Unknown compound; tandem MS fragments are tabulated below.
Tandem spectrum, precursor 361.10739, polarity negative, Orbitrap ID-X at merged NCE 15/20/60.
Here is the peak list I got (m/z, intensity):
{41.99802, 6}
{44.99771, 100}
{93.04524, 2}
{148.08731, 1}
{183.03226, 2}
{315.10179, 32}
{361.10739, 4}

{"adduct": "[M+HCOO]-", "neutral_mass": "316.1091", "precursor_ion": "C17H18ClN4O3-", "fragments": "315.10179 C16H16ClN4O-, 41.99802 CNO-", "formula": "C16H17ClN4O", "rdbe": "10", "groups": "aniline nitrogen; urea; benzene ring; pyridine; aryl chloride", "smiles": "C1C(NC(=O)NCc2ccc(Cl)cc2)CN1c1ccccn1"}
